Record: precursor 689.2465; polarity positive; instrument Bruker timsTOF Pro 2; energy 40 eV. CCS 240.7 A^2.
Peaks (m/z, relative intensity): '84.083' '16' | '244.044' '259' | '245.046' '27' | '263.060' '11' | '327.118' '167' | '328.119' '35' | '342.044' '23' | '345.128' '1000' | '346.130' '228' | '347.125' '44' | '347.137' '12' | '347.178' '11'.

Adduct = [2M+H]+
Formula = C18H20N2O3S
Precursor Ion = C36H41N4O6S2+
Groups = amide; alcohol; benzene ring; piperidine; thiophene
Smiles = Cc1ccsc1C(=O)Nc1cccc(C(=O)N2CCCC(O)C2)c1
